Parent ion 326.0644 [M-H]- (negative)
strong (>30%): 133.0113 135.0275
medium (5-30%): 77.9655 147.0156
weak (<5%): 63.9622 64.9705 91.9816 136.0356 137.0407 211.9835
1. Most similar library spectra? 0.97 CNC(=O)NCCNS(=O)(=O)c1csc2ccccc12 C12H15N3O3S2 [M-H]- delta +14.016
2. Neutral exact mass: 327.0711
3. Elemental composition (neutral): C13H17N3O3S2
4. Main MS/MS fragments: 135.0275 C8H7S-; 133.0113 C8H5S-; 77.9655 NO2S-
5. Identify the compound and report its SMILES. CCNC(=O)NCCNS(=O)(=O)c1csc2ccccc12
6. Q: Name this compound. 1-[2-(1-benzothiophene-3-sulfonamido)ethyl]-3-ethylurea
7. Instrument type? Bruker timsTOF Pro 2
8. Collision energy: 60 eV
9. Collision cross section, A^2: 172.4
